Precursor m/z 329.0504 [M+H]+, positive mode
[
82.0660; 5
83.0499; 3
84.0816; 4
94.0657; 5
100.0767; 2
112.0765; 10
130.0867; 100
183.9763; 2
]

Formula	C13H17BrN2O3
Smiles	O=C(CN1CC(O)CC1CO)Nc1ccc(Br)cc1
Instrument	Bruker timsTOF Pro 2
Collision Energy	40 eV
Ccs	172.5
